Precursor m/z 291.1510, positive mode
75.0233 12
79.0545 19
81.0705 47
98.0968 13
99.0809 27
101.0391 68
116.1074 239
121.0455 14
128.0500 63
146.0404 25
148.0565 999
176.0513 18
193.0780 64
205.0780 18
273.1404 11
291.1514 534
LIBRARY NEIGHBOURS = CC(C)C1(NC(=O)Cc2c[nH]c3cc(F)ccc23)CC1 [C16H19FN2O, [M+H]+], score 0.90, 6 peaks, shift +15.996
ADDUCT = [M+H]+
FORMULA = C16H19FN2O2
FRAGMENTS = 193.0780 C10H10FN2O+, 148.0565 C9H7FN+, 128.0500 C9H6N+, 116.1074 C6H14NO+, 101.0391 C8H5+
NAME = 2-(6-fluoro-1H-indol-3-yl)-N-[(oxan-2-yl)methyl]acetamide
SMILES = O=C(Cc1c[nH]c2cc(F)ccc12)NCC1CCCCO1
INSTRUMENT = Bruker timsTOF Pro 2
COLLISION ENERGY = stepped 20/40/60 eV
CCS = 168.3
